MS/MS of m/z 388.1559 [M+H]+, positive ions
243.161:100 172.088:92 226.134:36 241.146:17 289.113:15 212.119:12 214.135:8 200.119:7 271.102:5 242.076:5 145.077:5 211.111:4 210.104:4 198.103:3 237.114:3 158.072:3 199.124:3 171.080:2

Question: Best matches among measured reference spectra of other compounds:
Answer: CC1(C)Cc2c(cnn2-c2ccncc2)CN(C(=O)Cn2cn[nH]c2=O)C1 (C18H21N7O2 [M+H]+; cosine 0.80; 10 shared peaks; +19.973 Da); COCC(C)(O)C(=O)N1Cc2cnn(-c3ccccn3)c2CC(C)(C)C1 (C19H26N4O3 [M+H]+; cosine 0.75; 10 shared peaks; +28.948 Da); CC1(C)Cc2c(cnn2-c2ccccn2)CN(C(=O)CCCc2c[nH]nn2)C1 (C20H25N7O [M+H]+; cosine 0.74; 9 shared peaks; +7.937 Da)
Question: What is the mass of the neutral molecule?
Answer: 387.1477
Question: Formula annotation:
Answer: C17H21N7O2S
Question: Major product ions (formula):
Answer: 289.113 C14H17N4OS+; 243.161 C14H19N4+; 241.146 C14H17N4+; 226.134 C14H16N3+; 172.088 C10H10N3+
Question: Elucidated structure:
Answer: Cn1nncc1S(=O)(=O)N1Cc2cnn(-c3ccccn3)c2CC(C)(C)C1
Question: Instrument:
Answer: Bruker timsTOF Pro 2
Question: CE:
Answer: 40 eV
Question: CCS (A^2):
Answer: 186.2
